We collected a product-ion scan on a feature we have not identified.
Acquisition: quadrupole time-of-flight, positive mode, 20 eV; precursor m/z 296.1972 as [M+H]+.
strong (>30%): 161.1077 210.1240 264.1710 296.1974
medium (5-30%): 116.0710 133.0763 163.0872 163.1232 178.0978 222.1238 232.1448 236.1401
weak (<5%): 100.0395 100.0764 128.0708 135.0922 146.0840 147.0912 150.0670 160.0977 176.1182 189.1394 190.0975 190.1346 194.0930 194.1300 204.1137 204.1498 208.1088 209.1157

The [M+H]+ assignment implies a neutral mass of 296.1972 - 1.0073 = 295.1899 Da.
Accurate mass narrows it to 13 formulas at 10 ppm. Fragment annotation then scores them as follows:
C15H25N3O3 +1.1 ppm, 96%
C10H26ClN7O +4.0 ppm, 60%
C9H26N7O2P +4.6 ppm, 89%
C8H22FN9O2 +6.3 ppm, 95%
Preferred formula C15H25N3O3 -- +1.1 ppm, RDBE 5, strongest fragment support.
Annotated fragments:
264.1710 C14H22N3O2+, loss of methanol (CH4O)
236.1401 C12H18N3O2+, loss of C3H8O
232.1448 C13H18N3O+, loss of C2H8O2
222.1238 C11H16N3O2+, loss of C4H10O
210.1240 C10H16N3O2+, loss of C5H10O
178.0978 C9H12N3O+, loss of C6H14O2
163.0872 C9H11N2O+, loss of C6H15NO2
133.0763 C8H9N2+, loss of C7H17NO3
116.0710 C5H10NO2+, loss of C10H16N2O
Identity: 4-cyclobutyl-N-(2,2-dimethoxyethyl)-N-ethyl-1-methyl-1H-pyrazole-5-carboxamide, C15H25N3O3, structure CCN(CC(OC)OC)C(=O)c1c(C2CCC2)cnn1C.
